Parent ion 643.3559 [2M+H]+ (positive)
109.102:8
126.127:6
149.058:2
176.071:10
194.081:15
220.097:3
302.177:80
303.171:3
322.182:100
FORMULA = C18H24FNO3
FRAGMENTS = 322.182 C18H25FNO3+; 220.097 C12H14NO3+; 194.081 C10H12NO3+; 176.071 C10H10NO2+; 126.127 C8H16N+; 109.102 C8H13+
GROUPS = carboxylic acid; amide; benzene ring
SMILES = CC(NC(=O)CCc1ccc(C(=O)O)cc1)C1CCC(F)CC1
INSTRUMENT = Bruker timsTOF Pro 2
COLLISION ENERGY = stepped 20/40/60 eV
CCS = 252.6
